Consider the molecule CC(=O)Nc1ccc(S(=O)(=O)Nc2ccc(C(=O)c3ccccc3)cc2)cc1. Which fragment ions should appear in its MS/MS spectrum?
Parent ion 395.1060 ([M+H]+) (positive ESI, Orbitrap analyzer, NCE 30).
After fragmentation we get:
{92.0494: 2 [C6H6N+], 105.0333: 32 [C7H5O+], 108.0442: 5, 156.0112: 28 [C6H6NO2S+], 198.0912: 8 [C13H12NO+], 275.0485: 3 [C13H11N2O3S+], 353.0946: 100 [C19H17N2O3S+]}
